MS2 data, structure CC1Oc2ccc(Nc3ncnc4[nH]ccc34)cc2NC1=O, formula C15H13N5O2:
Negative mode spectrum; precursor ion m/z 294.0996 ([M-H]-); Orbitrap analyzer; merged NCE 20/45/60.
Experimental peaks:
91.030: 15 <C5H3N2->
132.044: 12 <C6H4N4->
133.052: 5 <C6H5N4->
146.036: 5
183.067: 5
211.062: 12
222.054: 20 <C12H6N4O->
224.070: 5
238.073: 22 <C12H8N5O->
251.093: 8 <C14H11N4O->
266.104: 5 <C14H12N5O->
294.100: 100 <C15H12N5O2->
